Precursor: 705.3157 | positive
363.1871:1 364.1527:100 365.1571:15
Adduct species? [2M+Na]+. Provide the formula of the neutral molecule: C20H23NO4. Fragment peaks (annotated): 364.1527 C20H23NNaO4+. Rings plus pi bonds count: 10. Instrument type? Bruker timsTOF Pro 2. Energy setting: 40 eV. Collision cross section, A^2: 266.0.
